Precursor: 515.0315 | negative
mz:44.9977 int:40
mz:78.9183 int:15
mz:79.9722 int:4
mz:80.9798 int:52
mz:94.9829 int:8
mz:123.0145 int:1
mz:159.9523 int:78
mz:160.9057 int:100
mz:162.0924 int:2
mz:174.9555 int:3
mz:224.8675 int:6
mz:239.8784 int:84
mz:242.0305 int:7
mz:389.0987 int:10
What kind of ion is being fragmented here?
[M+HCOO]-
Formula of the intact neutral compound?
C19H23BrN2O3S2
Calculate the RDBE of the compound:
9
SMILES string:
Cc1ccccc1CNC(=O)C1(C)CCN(S(=O)(=O)c2ccc(Br)s2)CC1
Name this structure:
1-[(5-BROMOTHIOPHEN-2-YL)SULFONYL]-4-METHYL-N-[(2-METHYLPHENYL)METHYL]PIPERIDINE-4-CARBOXAMIDE
Instrument:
Orbitrap ID-X
CE:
60% (normalized)
